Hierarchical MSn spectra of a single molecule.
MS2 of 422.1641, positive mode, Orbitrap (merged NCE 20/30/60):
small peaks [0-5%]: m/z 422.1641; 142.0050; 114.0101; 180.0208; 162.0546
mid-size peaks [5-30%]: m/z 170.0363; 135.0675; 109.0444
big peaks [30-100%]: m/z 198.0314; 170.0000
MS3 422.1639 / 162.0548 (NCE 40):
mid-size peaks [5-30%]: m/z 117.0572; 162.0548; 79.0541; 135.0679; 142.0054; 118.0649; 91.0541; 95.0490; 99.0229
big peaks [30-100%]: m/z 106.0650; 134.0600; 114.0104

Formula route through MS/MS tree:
C21H26ClFN3O3+, minus C12H18ClFN2O gives C9H8NO2+
ADDUCT	[M+H]+
FORMULA	C21H25ClFN3O3
SMILES	CCOc1cc(N)c(Cl)cc1C(=O)NCC1CN(Cc2ccc(F)cc2)CCO1
NAME	Mosapride
